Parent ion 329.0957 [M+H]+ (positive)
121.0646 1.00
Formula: C17H16N2O3S
Fragments: 121.0646 C8H9O+
Smiles: COc1ccccc1CNC(=O)Cc1cc(-c2cccs2)on1
Instrument: Orbitrap ID-X
Collision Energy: NCE 15%
